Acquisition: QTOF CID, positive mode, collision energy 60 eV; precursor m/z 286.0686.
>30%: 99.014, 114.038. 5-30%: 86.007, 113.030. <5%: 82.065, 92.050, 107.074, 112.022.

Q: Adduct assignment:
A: [M+H]+
Q: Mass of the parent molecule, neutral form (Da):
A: 285.0606
Q: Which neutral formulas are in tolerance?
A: C19H11NS (+0.4 ppm), C11H15N3O2S2 (+2.6 ppm), C9H20NO3PS2 (-3.2 ppm), C12H16NO3PS (+8.7 ppm), C7H13ClFN5O4 (-9.4 ppm); 39 CHNOPSFCl formulas within 10 ppm
Q: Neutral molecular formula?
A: C11H15N3O2S2
Q: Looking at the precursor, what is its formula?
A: C11H16N3O2S2+
Q: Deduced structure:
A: CCc1ncc(S(=O)(=O)NC2(C#N)CC2(C)C)s1
